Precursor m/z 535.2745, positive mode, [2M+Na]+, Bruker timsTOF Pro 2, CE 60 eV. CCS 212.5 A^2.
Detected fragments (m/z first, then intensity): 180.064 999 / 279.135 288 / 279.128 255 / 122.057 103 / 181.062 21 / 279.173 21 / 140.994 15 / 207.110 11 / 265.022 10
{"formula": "C12H20N2O4", "fragments": "180.064 C7H11NNaO3+, 122.057 C5H9NNaO+", "smiles": "CCN(CCC(=O)O)C(=O)C1CCN(C)C(=O)C1", "name": "3-[N-ethyl-1-(1-methyl-2-oxopiperidin-4-yl)formamido]propanoic acid"}
